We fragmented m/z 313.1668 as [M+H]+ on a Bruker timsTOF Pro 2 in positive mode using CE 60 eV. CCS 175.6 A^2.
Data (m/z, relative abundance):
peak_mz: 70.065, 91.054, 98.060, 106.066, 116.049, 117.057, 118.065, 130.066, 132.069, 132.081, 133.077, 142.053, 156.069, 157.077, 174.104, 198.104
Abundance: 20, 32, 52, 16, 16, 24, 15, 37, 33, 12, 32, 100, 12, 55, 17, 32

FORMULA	C17H20N4O2
SMILES	Cc1ccc(-n2ccc(NC(=O)CC3CCCC(=O)N3)n2)cc1
